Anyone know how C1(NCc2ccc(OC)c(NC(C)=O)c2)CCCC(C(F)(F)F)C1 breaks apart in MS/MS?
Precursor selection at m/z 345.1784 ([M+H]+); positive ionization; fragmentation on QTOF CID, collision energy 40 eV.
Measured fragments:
strong (>30%): 178.0869
medium (5-30%): 121.0527 136.0764 137.0601 146.0606
weak (<5%): 77.0385 91.0544 105.0339 109.0654
Ion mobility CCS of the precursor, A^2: 182.1
